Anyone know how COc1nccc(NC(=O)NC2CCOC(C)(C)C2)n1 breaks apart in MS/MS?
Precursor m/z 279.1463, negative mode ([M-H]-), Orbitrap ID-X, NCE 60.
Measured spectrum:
# LARGE (> 30 %)
109.0276 [C4H3N3O-], 124.0511 [C5H6N3O-]
# MEDIUM (5–30 %)
41.9981 [CNO-], 65.0140 [C3HN2-], 92.0249 [C4H2N3-], 94.0406 [C4H4N3-]
# SMALL (≤ 5 %)
67.0297 [C3H3N2-]
